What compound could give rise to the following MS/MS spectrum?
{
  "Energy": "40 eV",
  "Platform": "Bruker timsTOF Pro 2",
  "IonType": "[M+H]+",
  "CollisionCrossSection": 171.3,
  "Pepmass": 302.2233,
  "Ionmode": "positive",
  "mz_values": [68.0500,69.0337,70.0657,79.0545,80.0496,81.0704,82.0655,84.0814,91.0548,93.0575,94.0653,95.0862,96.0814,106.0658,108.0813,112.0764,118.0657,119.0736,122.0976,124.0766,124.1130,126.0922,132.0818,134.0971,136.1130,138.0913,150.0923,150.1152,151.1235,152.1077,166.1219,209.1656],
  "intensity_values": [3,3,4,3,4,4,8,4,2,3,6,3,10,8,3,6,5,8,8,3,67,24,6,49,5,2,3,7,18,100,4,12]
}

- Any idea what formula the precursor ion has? C18H28N3O+
- Note: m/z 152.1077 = C9H14NO+
- Anyone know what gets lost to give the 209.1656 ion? C6H7N
- Molecular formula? C18H27N3O
- What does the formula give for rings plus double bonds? 7
- In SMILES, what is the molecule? C1CC1N1CCC(C(=O)NC(C)CNc2ccccc2)CC1
